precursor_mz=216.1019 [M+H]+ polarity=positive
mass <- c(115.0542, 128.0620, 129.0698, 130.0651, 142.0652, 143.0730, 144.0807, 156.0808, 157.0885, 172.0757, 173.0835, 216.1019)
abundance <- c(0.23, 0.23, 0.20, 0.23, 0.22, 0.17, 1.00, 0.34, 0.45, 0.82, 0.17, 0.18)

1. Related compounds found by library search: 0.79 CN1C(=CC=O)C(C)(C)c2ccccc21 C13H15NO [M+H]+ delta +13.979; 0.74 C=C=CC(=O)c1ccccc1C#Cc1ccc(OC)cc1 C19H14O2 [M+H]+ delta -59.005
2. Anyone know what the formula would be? C13H13NO2
3. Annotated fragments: 172.0757 C11H10NO+, 157.0885 C11H11N+, 156.0808 C11H10N+, 144.0807 C10H10N+, 130.0651 C9H8N+
4. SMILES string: c12ccccc1c(C(=O)O)c(CC)c(C)n2
5. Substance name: 3-ethyl-2-methylquinoline-4-carboxylic acid
6. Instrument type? Orbitrap ID-X, MSn scans merged into one pseudo-MS2
7. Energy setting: stepped or merged NCE 20/40/60
